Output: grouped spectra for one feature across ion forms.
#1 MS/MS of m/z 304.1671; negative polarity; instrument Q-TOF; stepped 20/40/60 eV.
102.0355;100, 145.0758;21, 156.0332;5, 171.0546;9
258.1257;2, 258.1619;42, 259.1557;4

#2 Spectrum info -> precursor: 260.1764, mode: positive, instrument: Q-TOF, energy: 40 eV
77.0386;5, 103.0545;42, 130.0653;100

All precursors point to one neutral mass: 259.1689 from 304.1671 as [M+HCOO]-, 259.1691 from 260.1764 as [M+H]+.
Formula	C15H21N3O
Fragments	from the [M+H]+ precursor, 130.0653 C9H8N+; 103.0545 C8H7+; 77.0386 C6H5+
Smiles	CCC(C)(C)NC(=O)NC(C)c1cccc(C#N)c1
Name	1-[1-(3-cyanophenyl)ethyl]-3-(2-methylbutan-2-yl)urea
